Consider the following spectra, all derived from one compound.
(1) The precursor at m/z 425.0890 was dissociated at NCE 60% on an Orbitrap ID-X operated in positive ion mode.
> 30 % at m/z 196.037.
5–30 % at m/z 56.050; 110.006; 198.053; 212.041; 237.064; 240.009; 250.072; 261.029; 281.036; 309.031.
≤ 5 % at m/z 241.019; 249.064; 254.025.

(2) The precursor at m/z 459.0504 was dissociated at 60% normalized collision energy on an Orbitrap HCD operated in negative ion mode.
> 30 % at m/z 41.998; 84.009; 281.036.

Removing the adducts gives 424.0817 from 425.0890 as [M+H]+, 424.0810 from 459.0504 as [M+Cl]-.
Q: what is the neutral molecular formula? C18H15F3N4O3S. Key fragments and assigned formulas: from the [M+H]+ precursor, 309.031 C14H8F3N2OS+, 56.050 C3H6N+. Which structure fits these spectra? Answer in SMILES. Cc1nn(-c2cccc(C(F)(F)F)c2)c2sc(C(=O)NCC3CNC(=O)O3)cc12.
